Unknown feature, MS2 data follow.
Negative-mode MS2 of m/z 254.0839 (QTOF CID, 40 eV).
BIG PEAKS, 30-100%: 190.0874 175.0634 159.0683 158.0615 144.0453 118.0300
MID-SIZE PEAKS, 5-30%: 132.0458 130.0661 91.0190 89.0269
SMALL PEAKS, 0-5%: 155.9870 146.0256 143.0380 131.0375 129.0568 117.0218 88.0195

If [M-H]- is correct, the neutral compound is 254.0839 + 1.0073 = 255.0912 Da.
Mass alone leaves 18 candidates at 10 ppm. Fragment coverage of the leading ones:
C12H14FNO4 +1.9 ppm, 100%
C15H13NO3 +6.4 ppm, 100%
C12H17NO3S -6.8 ppm, 100%
On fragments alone C12H14FNO4 and C15H13NO3 are a draw. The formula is C12H14FNO4 (+1.9 ppm, RDBE 6).
The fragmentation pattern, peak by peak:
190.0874 C11H12NO2-, loss of CHFO2
175.0634 C10H9NO2-, loss of C2H4FO2
158.0615 C10H8NO-, loss of C2H5FO3
118.0300 C7H4NO-, loss of C5H9FO3
91.0190 C6H3O-, loss of C6H10FNO3
89.0269 C6H3N-, loss of C6H10FO4
88.0195 C6H2N-, loss of C6H11FO4
Parts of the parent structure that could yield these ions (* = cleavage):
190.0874 *c1ccc(NC(=O)C(CC)OC)c(*)c1
Solution: 3-fluoro-4-(2-methoxybutanamido)benzoic acid (C12H14FNO4), SMILES CCC(OC)C(=O)Nc1ccc(C(=O)O)cc1F.
